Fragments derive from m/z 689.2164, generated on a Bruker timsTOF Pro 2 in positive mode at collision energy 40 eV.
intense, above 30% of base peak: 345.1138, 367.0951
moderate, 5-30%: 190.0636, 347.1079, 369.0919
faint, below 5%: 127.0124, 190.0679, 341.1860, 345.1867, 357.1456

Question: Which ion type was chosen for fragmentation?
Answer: [2M+H]+
Question: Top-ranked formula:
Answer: C17H17ClN4O2
Question: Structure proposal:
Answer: CN(Cc1ccc(Cl)cc1)C(=O)CCn1nc2ccccn2c1=O
